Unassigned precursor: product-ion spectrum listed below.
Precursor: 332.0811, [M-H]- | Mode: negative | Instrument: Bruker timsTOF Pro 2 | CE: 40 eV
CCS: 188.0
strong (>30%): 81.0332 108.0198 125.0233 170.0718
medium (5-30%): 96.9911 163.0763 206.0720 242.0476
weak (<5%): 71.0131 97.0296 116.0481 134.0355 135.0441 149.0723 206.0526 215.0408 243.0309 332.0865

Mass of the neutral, [M-H]- basis: 332.0811 + 1.0073 = 333.0884 Da
Elemental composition C16H16ClN3O3 (+1.1 ppm, RDBE 10), picked from 74 formulas within 10 ppm.
Reading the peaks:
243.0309 C13H8ClN2O-, loss of C3H7NO2
242.0476 C13H9ClN3-, loss of C3H6O3
206.0720 C13H8N3-, loss of C3H7ClO3
170.0718 C10H8N3-, loss of C6H7ClO3
125.0233 C6H5O3-, loss of C10H10ClN3
108.0198 C4H2N3O-, loss of C12H13ClO2
96.9911 C4HO3-, loss of C12H14ClN3
81.0332 C5H5O-, loss of C11H10ClN3O2
Output: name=rac-(1R,2R)-2-({1-[(2-chlorophenyl)methyl]-1H-imidazol-2-yl}carbamoyl)cyclobutane-1-carboxylic acid; formula=C16H16ClN3O3; smiles=O=C(O)C1CCC1C(=O)Nc1nccn1Cc1ccccc1Cl
